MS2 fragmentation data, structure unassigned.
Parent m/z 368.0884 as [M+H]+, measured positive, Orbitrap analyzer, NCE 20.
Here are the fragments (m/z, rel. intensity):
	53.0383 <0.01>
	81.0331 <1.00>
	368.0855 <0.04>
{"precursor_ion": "C18H20ClFNO2S+", "formula": "C18H19ClFNO2S", "smiles": "O=C(c1c(F)cccc1Cl)N1CCC(CSCc2ccco2)CC1"}
